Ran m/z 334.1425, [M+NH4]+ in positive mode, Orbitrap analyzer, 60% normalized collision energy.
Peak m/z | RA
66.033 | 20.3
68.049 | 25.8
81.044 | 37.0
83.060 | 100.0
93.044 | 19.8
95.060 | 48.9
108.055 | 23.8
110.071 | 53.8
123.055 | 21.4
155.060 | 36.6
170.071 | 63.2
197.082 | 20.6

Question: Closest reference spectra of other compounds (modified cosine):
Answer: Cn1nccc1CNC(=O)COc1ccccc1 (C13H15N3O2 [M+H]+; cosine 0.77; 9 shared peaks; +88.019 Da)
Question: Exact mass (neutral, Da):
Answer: 316.1093
Question: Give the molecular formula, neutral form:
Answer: C13H20N2O5S
Question: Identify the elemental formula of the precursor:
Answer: C13H24N3O5S+
Question: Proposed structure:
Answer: c1c(C(=O)NC2(CC)CCOCC2)oc(C)c1S(N)(=O)=O
